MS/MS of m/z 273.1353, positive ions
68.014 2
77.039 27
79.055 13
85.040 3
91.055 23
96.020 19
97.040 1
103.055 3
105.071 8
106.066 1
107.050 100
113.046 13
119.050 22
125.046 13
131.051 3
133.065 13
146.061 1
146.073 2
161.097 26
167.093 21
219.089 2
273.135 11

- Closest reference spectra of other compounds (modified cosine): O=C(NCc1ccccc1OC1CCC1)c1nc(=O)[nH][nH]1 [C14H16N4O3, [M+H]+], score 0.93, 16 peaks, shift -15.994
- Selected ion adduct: [M+H]+
- What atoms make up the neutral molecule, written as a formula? C14H16N4O2
- What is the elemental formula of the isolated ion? C14H17N4O2+
- Which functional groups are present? amide; benzene ring
- Putative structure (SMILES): O=C(NCc1ccccc1OCC1CC1)c1c[nH]nn1
- Structure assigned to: N-{[2-(cyclopropylmethoxy)phenyl]methyl}-1H-1,2,3-triazole-4-carboxamide
- Instrument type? Bruker timsTOF Pro 2
- CE: 20/40/60 eV combined
- Collision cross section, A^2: 166.5
